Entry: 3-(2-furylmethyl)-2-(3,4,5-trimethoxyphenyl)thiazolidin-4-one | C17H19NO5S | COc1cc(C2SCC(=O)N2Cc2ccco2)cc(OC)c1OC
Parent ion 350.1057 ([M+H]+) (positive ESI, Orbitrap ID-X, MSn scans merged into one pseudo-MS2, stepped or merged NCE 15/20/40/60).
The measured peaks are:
MZ  Int. [%]  assignment
181.0859  62  C10H13O3+
166.0625  100  C9H10O3+
151.0388  15  C8H7O3+
136.0517  18  C8H8O2+
135.0441  15  C8H7O2+
91.0542  23  C7H7+
81.0331  72  C5H5O+
65.0386  26  C5H5+
